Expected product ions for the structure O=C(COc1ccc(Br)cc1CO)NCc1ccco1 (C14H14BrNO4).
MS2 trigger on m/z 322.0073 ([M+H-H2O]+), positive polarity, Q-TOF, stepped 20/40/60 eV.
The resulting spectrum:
BIG PEAKS (above 30% of base peak) at m/z 81.034 [C5H5O+].
MID-SIZE PEAKS (5-30%) at m/z 110.061 [C6H8NO+] 138.056 [C7H8NO2+] 157.065 198.069 322.008 [C14H13BrNO3+].
SMALL PEAKS (below 5%) at m/z 155.050 158.073 168.058 264.987 276.986.
CCS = 164.0
